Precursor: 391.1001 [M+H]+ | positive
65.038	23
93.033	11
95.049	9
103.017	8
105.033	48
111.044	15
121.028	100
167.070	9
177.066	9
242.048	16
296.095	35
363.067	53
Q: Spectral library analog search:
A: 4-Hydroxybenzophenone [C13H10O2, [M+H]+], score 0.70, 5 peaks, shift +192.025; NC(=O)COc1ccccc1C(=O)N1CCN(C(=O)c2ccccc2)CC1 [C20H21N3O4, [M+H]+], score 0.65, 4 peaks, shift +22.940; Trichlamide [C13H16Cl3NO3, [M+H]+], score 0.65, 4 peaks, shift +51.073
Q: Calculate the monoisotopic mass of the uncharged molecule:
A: 390.0919
Q: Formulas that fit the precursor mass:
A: C15H22N2O6S2 (+2.3 ppm), C18H19ClN4O2S (+2.8 ppm), C13H19FN6O3S2 (-4.1 ppm), C11H22N2O11S (-4.1 ppm); 92 CHNOPSFCl formulas within 5 ppm
Q: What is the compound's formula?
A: C15H22N2O6S2
Q: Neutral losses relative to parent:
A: C2H4 (ethylene) to 363.067
Q: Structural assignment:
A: CCOC(=O)c1cccc(S(=O)(=O)N2CCCC(NS(C)(=O)=O)C2)c1
Q: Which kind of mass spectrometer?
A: Orbitrap ID-X
Q: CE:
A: NCE 15/20/60 merged
